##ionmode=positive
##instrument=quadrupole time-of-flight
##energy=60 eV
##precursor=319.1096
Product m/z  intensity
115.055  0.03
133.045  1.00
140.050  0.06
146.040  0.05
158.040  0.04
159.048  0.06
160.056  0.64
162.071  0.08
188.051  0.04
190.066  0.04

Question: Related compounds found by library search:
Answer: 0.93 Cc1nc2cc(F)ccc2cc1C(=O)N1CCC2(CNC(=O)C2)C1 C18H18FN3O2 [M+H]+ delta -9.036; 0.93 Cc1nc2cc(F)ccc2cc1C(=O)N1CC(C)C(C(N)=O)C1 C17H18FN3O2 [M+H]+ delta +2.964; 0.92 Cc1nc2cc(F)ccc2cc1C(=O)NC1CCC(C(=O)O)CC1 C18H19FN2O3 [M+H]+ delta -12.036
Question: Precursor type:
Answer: [M+H]+
Question: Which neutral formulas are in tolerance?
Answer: C16H15FN2O4 (+2.3 ppm), C15H20ClFO4 (-3.4 ppm), C10H17F3N2O6 (-4.9 ppm), C17H16F2N2S (+6.6 ppm); 68 CHNOPSFCl formulas within 10 ppm
Question: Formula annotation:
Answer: C16H15FN2O4
Question: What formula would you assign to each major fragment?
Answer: 162.071 C10H9FN+, 160.056 C10H7FN+, 159.048 C10H6FN+, 146.040 C9H5FN+, 140.050 C10H6N+
Question: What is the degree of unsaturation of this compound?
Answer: 10
Question: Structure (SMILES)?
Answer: Cc1nc2cc(F)ccc2cc1C(=O)N1CCOC(C(=O)O)C1
